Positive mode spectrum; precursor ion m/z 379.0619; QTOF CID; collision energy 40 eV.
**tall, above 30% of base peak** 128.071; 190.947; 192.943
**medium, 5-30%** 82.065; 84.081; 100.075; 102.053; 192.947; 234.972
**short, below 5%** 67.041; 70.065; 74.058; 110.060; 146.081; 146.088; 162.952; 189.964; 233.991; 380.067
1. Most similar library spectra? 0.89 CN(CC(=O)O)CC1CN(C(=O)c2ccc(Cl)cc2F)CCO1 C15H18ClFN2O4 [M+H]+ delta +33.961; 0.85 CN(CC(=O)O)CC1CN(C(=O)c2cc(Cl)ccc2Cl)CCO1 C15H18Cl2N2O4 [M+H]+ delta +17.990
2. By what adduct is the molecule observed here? [M+H]+
3. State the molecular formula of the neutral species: C15H17Cl2FN2O4
4. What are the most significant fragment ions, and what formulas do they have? 234.972 C9H6Cl2FO2+, 190.947 C7H2Cl2FO+, 128.071 C6H10NO2+, 100.075 C5H10NO+, 84.081 C5H10N+
5. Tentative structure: CN(CC(=O)O)CC1CN(C(=O)c2cc(F)c(Cl)cc2Cl)CCO1
